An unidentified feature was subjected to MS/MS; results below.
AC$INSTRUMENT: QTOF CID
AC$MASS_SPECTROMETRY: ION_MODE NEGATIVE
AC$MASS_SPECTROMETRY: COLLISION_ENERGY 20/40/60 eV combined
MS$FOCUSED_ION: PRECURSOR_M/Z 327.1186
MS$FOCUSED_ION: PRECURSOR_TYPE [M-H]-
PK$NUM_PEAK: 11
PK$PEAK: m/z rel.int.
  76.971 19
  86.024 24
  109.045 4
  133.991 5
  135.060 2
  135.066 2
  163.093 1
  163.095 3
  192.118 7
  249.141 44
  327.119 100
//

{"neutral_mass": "328.1257", "precursor_ion": "C15H20FN2O3S-", "fragments": "192.118 C12H15FN-, 133.991 C3H4NO3S-, 109.045 C2H9N2OS-, 76.971 CHO2S-", "formula": "C15H21FN2O3S", "rdbe": "6", "groups": "amide, sulfonamide, benzene ring, piperidine, aryl fluoride", "smiles": "CNS(=O)(=O)CC(=O)N1CCC(Cc2ccccc2F)CC1"}
